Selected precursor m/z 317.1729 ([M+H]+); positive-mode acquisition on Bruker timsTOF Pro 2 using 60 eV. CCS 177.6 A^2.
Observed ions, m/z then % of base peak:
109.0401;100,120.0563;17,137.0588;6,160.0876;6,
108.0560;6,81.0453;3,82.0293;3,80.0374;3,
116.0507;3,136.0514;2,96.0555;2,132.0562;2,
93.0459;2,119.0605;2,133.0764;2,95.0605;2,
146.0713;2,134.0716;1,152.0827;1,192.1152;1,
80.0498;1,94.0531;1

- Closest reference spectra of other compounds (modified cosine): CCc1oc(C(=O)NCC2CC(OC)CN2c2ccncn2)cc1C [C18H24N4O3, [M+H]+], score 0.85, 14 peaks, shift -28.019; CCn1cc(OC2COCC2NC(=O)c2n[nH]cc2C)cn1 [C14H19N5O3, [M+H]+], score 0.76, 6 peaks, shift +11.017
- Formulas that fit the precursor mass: C15H20N6O2 (+2.7 ppm), C17H26F2OS (-5.1 ppm), C11H26ClFN4O3 (-6.7 ppm), C23H21F (+9.2 ppm); 33 CHNOPSFCl formulas within 10 ppm
- Top-ranked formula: C15H20N6O2
- What's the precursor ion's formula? C15H21N6O2+
- SMILES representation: c1(N2CC(OC)CC2CNC(=O)c2cnn(C)c2)ccncn1
